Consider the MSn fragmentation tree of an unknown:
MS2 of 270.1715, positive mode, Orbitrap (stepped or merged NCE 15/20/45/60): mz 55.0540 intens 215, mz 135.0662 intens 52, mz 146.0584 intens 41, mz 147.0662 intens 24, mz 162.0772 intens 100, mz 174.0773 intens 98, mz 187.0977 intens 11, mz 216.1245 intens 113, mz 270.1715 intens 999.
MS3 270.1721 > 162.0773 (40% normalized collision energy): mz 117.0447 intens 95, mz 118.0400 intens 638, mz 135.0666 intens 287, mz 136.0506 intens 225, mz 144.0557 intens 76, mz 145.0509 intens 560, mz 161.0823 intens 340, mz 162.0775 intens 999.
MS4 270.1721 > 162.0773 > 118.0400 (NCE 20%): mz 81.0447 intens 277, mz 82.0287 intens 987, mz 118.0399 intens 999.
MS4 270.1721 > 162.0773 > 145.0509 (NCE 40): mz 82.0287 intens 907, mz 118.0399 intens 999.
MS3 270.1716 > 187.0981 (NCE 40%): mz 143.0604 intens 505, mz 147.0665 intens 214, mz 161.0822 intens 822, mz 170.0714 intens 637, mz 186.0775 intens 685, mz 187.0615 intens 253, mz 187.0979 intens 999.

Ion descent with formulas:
C15H20N5+ -(C8H12)-> C7H8N5+ -(CH4N2)-> C6H4N3+
C15H20N5+ -(C8H12)-> C7H8N5+ -(H3N)-> C7H5N4+
1. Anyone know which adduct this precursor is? [M+H]+
2. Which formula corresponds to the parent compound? C15H19N5
3. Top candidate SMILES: Nc1ccc2c(N(CC3CC3)CC3CC3)ncnc2n1
